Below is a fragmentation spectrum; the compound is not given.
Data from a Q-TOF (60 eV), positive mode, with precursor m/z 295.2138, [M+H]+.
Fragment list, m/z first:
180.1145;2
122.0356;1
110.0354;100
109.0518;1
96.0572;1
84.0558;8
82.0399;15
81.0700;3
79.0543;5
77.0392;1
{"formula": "C15H26N4O2", "smiles": "C(=O)(Nc1ccn(CCC(C)C)n1)NC1(C)CCOCC1", "name": "3-[1-(3-methylbutyl)-1H-pyrazol-3-yl]-1-(4-methyloxan-4-yl)urea"}
